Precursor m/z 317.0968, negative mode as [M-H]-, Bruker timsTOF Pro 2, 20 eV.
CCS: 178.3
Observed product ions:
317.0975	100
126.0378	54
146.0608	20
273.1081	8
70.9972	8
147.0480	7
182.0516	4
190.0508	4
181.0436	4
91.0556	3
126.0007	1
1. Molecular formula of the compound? C16H18N2O3S
2. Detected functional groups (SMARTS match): carboxylic acid, amide, benzene ring, thiazole
3. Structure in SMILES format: CCc1nc(C)c(C(=O)NC(Cc2ccccc2)C(=O)O)s1
